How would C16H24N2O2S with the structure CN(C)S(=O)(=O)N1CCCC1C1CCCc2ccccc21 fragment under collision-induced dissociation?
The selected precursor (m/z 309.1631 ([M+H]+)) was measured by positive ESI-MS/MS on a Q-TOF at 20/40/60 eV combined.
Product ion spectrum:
70.0656(6),91.0549(39),108.0122(9)
115.0549(12),116.0623(9),117.0707(29)
128.0627(13),129.0706(22),131.0864(100)
137.0387(8),141.0707(14),143.0857(14)
183.1170(5),185.1332(26),200.1440(27)
309.1636(42)
